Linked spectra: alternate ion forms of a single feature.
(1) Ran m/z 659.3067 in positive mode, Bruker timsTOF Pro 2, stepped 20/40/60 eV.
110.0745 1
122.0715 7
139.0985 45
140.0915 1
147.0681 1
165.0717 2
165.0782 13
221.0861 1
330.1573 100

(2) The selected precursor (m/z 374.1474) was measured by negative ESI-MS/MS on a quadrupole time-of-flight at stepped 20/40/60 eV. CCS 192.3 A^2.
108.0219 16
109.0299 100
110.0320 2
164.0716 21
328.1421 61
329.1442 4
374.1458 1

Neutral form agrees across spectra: 329.1497 from 659.3067 as [2M+H]+, 329.1492 from 374.1474 as [M+HCOO]-.
Formula: C16H19N5O3
Fragments: from the [M+HCOO]- precursor, 328.1421 C16H18N5O3-; 164.0716 C9H10NO2-; 109.0299 C6H5O2-; 108.0219 C4H2N3O-
Smiles: O=C(NCc1nnc2n1CCC2)NCC1COc2ccccc2O1
